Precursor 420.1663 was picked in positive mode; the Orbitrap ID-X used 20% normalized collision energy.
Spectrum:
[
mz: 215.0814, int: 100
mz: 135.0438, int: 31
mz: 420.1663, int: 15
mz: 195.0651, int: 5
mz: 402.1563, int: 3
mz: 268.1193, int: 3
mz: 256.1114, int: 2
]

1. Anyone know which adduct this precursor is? [M+H]+
2. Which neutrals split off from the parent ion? H2O (water) to 402.1563
3. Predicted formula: C22H21N5O4
4. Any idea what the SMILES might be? COc1ccc(-c2nc(CNC(=O)c3ccc(-c4noc(C(C)C)n4)cc3)no2)cc1
5. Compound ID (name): N-{[5-(4-METHOXYPHENYL)-1,2,4-OXADIAZOL-3-YL]METHYL}-4-[5-(PROPAN-2-YL)-1,2,4-OXADIAZOL-3-YL]BENZAMIDE
